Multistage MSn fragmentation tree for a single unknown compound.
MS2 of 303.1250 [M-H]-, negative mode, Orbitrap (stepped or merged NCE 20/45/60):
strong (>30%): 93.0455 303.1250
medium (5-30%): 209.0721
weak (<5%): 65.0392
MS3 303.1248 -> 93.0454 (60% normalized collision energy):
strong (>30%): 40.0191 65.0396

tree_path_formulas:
C18H15N4O- -(C13H10N2O)-> C5H5N2-
Formula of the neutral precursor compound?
C18H16N4O
Give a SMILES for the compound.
Cc1nnccc1C(=O)Nc1ccc(Cc2ccncc2)cc1
